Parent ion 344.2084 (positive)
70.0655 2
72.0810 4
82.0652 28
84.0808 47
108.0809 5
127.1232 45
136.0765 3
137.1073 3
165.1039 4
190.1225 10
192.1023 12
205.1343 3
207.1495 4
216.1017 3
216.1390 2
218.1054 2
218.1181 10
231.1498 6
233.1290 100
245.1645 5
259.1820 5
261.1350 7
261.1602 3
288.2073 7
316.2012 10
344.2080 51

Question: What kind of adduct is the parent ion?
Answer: [M+H]+
Question: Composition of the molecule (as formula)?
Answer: C18H25N5O2
Question: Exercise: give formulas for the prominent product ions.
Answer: 261.1350 C13H17N4O2+; 136.0765 C8H10NO+; 108.0809 C7H10N+; 84.0808 C5H10N+; 82.0652 C5H8N+; 72.0810 C4H10N+
Question: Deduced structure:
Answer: CCOc1ccc(NC(=O)c2nnn(C3CCNCC3)c2C)cc1C
Question: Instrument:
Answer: Bruker timsTOF Pro 2
Question: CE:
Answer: 20 eV
Question: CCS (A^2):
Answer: 203.5
